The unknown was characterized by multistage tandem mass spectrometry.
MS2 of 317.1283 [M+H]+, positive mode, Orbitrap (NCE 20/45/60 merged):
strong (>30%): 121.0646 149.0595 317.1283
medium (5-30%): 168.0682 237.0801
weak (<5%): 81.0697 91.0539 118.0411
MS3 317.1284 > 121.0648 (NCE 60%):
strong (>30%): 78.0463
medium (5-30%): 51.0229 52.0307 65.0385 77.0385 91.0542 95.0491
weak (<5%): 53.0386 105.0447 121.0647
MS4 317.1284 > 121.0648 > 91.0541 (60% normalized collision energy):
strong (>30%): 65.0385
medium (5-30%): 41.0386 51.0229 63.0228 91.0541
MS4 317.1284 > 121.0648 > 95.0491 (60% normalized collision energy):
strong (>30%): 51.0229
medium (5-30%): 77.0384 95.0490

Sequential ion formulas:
C20H17N2O2+ -(C12H8N2O)-> C8H9O+ -(CH2O)-> C7H7+
C20H17N2O2+ -(C12H8N2O)-> C8H9O+ -(C2H2)-> C6H7O+
Question: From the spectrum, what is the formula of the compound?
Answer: C20H16N2O2
Question: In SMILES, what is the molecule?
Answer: CC(=O)Oc1ccc(Cn2cnc3cc4ccccc4cc32)cc1
